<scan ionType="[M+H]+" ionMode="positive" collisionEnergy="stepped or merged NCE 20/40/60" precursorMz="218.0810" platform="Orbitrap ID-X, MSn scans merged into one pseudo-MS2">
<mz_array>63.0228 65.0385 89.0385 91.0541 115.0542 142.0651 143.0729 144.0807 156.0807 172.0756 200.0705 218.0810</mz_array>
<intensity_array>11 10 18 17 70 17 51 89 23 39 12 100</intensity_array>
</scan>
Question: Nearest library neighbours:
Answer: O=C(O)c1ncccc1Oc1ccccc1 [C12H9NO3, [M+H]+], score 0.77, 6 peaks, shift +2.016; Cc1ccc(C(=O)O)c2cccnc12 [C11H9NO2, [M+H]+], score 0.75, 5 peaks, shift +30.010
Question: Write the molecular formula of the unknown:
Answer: C12H11NO3
Question: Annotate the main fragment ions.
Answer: 172.0756 C11H10NO+, 156.0807 C11H10N+, 144.0807 C10H10N+, 143.0729 C10H9N+, 142.0651 C10H8N+
Question: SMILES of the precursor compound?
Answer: O=c1c(C(=O)O)c[nH]c2c(C)cc(C)cc12
